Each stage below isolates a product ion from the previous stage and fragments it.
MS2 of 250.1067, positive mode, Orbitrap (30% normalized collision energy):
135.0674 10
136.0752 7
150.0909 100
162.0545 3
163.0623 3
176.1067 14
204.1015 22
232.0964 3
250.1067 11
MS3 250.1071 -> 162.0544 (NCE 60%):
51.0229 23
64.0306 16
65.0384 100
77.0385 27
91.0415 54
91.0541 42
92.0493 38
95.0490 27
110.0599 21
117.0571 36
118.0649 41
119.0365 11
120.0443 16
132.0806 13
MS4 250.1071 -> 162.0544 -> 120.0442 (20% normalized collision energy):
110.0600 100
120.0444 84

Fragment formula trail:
C13H16NO4+ -(C4H8O2)-> C9H8NO2+ -(C2H2O)-> C7H6NO+
Adduct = [M+H]+
Formula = C13H15NO4
Smiles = COc1ccc(C)cc1N1CC(C(=O)O)CC1=O
